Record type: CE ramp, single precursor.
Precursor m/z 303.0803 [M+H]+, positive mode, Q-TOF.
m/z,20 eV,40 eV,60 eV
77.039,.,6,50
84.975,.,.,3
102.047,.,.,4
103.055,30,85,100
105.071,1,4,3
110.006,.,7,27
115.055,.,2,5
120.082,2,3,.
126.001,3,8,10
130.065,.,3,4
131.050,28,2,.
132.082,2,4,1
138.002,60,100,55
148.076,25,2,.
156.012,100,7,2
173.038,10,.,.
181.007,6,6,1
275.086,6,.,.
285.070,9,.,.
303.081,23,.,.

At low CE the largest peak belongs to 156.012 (C6H6NO2S+); by high CE, 103.055 (C8H7+) is largest.
{"fragments": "156.012 C6H6NO2S+, 148.076 C9H10NO+, 138.002 C6H4NOS+, 131.050 C9H7O+, 110.006 C5H4NS+, 103.055 C8H7+, 77.039 C6H5+", "formula": "C15H14N2O3S", "smiles": "O=C(O)c1csc(CCNC(=O)C2Cc3ccccc32)n1"}
